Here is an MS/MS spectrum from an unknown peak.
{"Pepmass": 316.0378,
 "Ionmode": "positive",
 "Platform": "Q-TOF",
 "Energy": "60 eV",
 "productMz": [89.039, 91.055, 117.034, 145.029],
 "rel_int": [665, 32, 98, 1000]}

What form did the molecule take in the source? [M+H]+. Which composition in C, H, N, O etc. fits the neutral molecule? C16H10ClNO4. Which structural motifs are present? carboxylic acid; amide; benzene ring; furan; aryl chloride. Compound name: 4-(1-benzofuran-3-amido)-2-chlorobenzoic acid. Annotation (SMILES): O=C(O)c1ccc(NC(=O)c2coc3ccccc23)cc1Cl.
